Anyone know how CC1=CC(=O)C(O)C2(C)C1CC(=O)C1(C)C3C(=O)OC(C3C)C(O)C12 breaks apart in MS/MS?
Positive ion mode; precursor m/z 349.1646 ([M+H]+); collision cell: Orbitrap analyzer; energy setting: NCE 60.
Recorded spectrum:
+++ (30-100%): 69.0333 105.0695 109.0647 123.0435 133.0640
